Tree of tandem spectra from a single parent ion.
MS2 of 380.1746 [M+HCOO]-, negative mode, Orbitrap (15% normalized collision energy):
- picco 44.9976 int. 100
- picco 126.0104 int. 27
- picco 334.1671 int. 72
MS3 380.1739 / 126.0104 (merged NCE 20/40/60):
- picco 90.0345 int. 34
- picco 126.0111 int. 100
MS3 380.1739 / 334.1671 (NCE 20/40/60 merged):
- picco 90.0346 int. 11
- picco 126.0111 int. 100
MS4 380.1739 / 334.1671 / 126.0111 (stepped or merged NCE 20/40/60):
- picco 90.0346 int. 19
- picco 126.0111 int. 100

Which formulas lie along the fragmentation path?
C19H27ClN3O3-, minus CH2O2 gives C18H25ClN3O-, minus C12H20N2O gives C6H5ClN-
Formula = C18H26ClN3O
Smiles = O=C(NCC1CCN(C2CCCC2)CC1)Nc1ccccc1Cl
